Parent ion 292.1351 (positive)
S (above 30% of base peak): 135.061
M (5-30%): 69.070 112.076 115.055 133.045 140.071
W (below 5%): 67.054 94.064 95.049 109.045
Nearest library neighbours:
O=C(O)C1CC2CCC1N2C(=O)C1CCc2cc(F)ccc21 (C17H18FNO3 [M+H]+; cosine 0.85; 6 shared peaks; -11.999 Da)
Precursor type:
[M+H]+
Formulas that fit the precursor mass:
C9H18FN7OS (+0.2 ppm), C16H18FNO3 (+2.6 ppm), C13H23Cl2N3 (+3.2 ppm), C16H21NO2S (-5.1 ppm), C19H17NO2 (+6.5 ppm); 23 CHNOPSFCl formulas within 10 ppm
Formula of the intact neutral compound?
C16H18FNO3
Q: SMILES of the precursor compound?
O=C(O)C1CCC(C(=O)NC2CCc3c(F)cccc32)C1
State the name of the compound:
rac-(1R,3S)-3-[(4-fluoro-2,3-dihydro-1H-inden-1-yl)carbamoyl]cyclopentane-1-carboxylic acid
MS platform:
Bruker timsTOF Pro 2
CE:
40 eV
Collision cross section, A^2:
168.8
